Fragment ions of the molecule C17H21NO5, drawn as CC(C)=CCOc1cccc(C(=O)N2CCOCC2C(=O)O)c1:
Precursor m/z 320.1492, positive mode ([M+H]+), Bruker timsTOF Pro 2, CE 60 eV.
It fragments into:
High [over 30%]: 93.0334, 121.0279 | Mid [5 to 30%]: 65.0378
